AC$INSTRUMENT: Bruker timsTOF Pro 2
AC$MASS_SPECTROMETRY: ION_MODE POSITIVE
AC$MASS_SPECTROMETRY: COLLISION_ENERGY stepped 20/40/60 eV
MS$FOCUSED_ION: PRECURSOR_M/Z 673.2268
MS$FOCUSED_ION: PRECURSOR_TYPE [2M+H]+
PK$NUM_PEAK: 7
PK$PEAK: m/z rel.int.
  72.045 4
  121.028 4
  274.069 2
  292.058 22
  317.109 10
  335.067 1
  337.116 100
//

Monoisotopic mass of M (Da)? 336.1086. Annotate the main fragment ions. 337.116 C17H16F3N2O2+, 317.109 C17H15F2N2O2+, 292.058 C15H9F3NO2+, 72.045 C3H6NO+. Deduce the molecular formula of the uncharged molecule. C17H15F3N2O2. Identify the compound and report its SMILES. CN(C)C(=O)c1ccc(NC(=O)c2ccc(C(F)(F)F)cc2)cc1. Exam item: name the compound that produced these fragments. N,N-dimethyl-4-[4-(trifluoromethyl)benzamido]benzamide.
